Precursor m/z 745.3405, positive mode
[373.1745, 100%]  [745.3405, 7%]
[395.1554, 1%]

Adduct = [2M+H]+
Formula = C18H23F3N2O3
Instrument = Bruker timsTOF Pro 2
Collision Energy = 20 eV
Ccs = 264.2
